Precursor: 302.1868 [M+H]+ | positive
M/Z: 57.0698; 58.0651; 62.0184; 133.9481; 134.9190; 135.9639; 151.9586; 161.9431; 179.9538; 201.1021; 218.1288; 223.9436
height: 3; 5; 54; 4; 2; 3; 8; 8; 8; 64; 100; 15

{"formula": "C17H23N3O2", "fragments": "218.1288 C12H16N3O+; 201.1021 C12H13N2O+; 58.0651 C3H8N+; 57.0698 C4H9+", "diagnostic_ions": "57.0698 = butyl cation", "rdbe": "8", "smiles": "CCCCC(=O)NN=C(C)c1cccc(NC(=O)C2CC2)c1", "instrument": "Orbitrap ID-X", "collision_energy": "NCE 30"}
